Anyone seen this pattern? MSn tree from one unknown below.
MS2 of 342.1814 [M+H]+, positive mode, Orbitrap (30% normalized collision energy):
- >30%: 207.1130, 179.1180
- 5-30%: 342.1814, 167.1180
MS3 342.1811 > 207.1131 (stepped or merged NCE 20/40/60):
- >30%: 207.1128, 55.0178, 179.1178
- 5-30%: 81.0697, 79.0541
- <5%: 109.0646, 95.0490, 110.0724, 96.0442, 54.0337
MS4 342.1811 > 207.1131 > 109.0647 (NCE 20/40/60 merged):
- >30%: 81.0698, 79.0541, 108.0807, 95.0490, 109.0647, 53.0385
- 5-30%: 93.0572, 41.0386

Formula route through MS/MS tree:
C19H24N3O3+ -(C8H9NO)-> C11H15N2O2+
{"formula": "C19H23N3O3", "smiles": "CC(=O)c1cccc(NC(=O)Cn2c(C)nc(C(C)(C)C)cc2=O)c1"}
